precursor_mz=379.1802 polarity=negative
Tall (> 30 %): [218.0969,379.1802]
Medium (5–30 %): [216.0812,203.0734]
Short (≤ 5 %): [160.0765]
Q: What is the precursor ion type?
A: [M-H]-
Q: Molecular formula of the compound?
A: C26H24N2O
Q: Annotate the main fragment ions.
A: 218.0969 C16H12N-; 216.0812 C16H10N-; 203.0734 C15H9N-
Q: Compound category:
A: Organoheterocyclic compounds > Quinolines and derivatives > Phenylquinolines
Q: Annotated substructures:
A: amide, benzene ring, pyridine
Q: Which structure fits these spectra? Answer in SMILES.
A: CCC(NC(=O)c1c(C)c(-c2ccccc2)nc2ccccc12)c1ccccc1
Q: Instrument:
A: Orbitrap ID-X
Q: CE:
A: merged NCE 20/30/60
